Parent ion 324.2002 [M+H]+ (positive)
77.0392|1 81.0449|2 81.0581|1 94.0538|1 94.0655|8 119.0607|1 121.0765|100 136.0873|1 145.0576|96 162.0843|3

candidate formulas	C15H30FNO3S (-0.4 ppm), C16H23F2N5 (+2.4 ppm), C9H26N9O2P (-5.5 ppm); 16 CHNOPSFCl formulas within 10 ppm
formula	C16H23F2N5
smiles	CC(C)n1ncc2c1C(NCc1cnn(CC(F)F)c1)CCC2
name	N-{[1-(2,2-difluoroethyl)-1H-pyrazol-4-yl]methyl}-1-(propan-2-yl)-4,5,6,7-tetrahydro-1H-indazol-7-amine
instrument	Bruker timsTOF Pro 2
collision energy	40 eV
ccs	171.5
